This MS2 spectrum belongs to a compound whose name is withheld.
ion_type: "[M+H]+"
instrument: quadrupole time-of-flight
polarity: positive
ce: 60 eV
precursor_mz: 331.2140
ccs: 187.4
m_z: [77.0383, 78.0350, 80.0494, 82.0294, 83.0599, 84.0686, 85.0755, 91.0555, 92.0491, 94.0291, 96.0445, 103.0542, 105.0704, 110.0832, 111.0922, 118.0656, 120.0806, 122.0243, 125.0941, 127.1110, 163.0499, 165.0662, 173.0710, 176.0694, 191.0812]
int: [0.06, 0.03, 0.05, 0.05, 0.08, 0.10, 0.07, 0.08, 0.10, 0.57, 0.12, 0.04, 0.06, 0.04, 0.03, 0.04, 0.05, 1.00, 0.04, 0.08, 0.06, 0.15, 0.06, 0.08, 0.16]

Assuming [M+H]+, subtracting the adduct gives 331.2140 - 1.0073 = 330.2067 Da for the neutral.
Formula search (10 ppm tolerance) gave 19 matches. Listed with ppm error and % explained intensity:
C15H27FN4O3 0.0 ppm, 88%
C18H26N4O2 +3.5 ppm, 97%
C11H23FN10O +8.1 ppm, 62%
Formula C18H26N4O2 matches the most product ion signal (+3.5 ppm, 8 rings plus double bonds).
Going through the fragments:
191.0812 C10H11N2O2+, loss of C8H16N2
176.0694 C10H10NO2+, loss of C8H17N3
165.0662 C8H9N2O2+, loss of C10H18N2
122.0243 C6H4NO2+, loss of C12H23N3
96.0445 C5H6NO+, loss of C13H21N3O
94.0291 C5H4NO+, loss of C13H23N3O
92.0491 C6H6N+, loss of C12H21N3O2
91.0555 C7H7+, loss of C11H20N4O2
84.0686 C4H8N2+, loss of C14H19N2O2
Fragment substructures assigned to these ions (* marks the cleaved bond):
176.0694 *C(=O)c1ccnc(OC2CCC2)c1
122.0243 *Oc1cc(C(*)=O)ccn1
96.0445 *C(=O)N1CCC(*)C1
94.0291 *Oc1cc(*)ccn1
Confirmed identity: 1-[1-(2-cyclobutoxypyridine-4-carbonyl)pyrrolidin-3-yl]piperazine, C18H26N4O2, O=C(c1ccnc(OC2CCC2)c1)N1CCC(N2CCNCC2)C1
Some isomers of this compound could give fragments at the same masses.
